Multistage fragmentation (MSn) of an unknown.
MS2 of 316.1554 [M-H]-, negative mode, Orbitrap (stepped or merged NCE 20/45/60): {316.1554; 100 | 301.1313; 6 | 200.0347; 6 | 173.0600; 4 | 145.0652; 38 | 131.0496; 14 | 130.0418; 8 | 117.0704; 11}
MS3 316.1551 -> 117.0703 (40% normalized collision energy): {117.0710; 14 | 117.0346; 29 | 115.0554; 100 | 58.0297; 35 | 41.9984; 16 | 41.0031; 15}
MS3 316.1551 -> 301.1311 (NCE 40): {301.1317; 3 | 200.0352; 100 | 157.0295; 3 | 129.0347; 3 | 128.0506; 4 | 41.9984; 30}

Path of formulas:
C18H22NO4- -(C9H13NO4)-> C9H9-
C18H22NO4- -(CH3)-> C17H19NO4-
Formula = C18H23NO4
Smiles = CC(=O)C1=C(O)C(=O)N(CCCOC(C)C)C1c1ccccc1
